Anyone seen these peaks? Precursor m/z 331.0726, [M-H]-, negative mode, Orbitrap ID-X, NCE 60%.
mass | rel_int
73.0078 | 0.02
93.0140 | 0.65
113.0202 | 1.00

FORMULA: C17H14F2N2OS
FRAGMENTS: 113.0202 C6H3F2-, 93.0140 C6H2F-
SMILES: CC1CCc2sc(NC(=O)c3c(F)cccc3F)c(C#N)c2C1
